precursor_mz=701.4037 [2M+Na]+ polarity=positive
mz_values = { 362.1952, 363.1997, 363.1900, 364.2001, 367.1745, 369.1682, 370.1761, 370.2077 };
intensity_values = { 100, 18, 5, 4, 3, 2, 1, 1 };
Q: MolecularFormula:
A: C19H25N5O
Q: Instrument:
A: Bruker timsTOF Pro 2
Q: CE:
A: 40 eV
Q: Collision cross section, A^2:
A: 270.0
